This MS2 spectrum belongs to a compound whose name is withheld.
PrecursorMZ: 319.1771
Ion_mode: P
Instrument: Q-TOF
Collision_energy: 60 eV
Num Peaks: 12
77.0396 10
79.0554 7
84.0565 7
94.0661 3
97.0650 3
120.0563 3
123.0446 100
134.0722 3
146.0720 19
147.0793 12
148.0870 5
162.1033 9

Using [M+H]+, the arithmetic 319.1771 - 1.0073 gives 318.1698 Da for M.
We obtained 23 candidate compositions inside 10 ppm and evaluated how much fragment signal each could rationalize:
C16H22N4O3 +2.0 ppm, 100%
C9H19FN10O2 +6.8 ppm, 100%
C11H20F2N8O -9.4 ppm, 100%
Tied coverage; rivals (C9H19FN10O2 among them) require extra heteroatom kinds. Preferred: C16H22N4O3, +2.0 ppm, RDBE 8.
Fragment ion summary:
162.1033 C9H12N3+, loss of C7H11NO3
146.0720 C8H8N3+, loss of C8H15NO3
123.0446 C7H7O2+, loss of C9H16N4O
84.0565 C3H6N3+, loss of C13H17NO3
77.0396 C6H5+, loss of C10H18N4O3
Portions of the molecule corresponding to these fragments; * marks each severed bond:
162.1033 *CC1CC(c2nncn2C)CC1*
146.0720 *C1CC(c2nncn2C)CC1*
123.0446 *C(=O)c1cc(C)c(C)o1
84.0565 *c1nncn1C
Annotation: Cc1cc(C(=O)NCC2CC(c3nncn3C)CC2O)oc1C, C16H22N4O3
